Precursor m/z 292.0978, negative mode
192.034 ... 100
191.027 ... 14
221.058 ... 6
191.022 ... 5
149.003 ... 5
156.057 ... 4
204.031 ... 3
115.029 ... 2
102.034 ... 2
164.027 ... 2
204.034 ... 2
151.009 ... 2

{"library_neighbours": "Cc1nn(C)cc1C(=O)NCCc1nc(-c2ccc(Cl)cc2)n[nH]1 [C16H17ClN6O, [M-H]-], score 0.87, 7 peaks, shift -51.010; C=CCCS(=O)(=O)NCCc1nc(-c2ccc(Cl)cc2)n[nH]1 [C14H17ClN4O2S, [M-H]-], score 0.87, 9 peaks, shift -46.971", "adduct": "[M-H]-", "candidate_formulas": "C13H16ClN5O (+2.5 ppm), C12H16N5O2P (+3.1 ppm), C16H12FN5 (-8.9 ppm), C10H16FN3O6 (+9.4 ppm); 33 CHNOPSFCl formulas within 10 ppm", "formula": "C13H16ClN5O", "precursor_ion": "C13H15ClN5O-", "groups": "urea, benzene ring, aryl chloride", "smiles": "c1(-c2ccc(Cl)cc2)n[nH]c(CCNC(=O)NCC)n1", "instrument": "Bruker timsTOF Pro 2", "collision_energy": "60 eV", "ccs": "172.2"}
